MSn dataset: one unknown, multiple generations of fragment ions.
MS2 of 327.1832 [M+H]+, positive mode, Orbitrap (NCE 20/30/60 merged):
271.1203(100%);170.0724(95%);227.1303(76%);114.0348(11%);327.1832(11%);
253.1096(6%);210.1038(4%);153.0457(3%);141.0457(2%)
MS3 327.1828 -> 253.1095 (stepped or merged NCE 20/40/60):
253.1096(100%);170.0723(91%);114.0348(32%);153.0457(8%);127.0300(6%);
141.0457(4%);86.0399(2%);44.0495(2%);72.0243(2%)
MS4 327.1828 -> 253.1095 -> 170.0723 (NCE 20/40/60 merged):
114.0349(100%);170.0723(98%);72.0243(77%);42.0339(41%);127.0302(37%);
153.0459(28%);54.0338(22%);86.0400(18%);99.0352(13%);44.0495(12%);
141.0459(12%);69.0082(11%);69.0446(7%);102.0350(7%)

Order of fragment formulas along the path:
C15H24FN4O3+ -(C4H10O)-> C11H14FN4O2+ -(C4H5NO)-> C7H9FN3O+
{"formula": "C15H23FN4O3", "smiles": "Cc1nc(N(C)CC2CN(C(=O)OC(C)(C)C)C2)[nH]c(=O)c1F"}
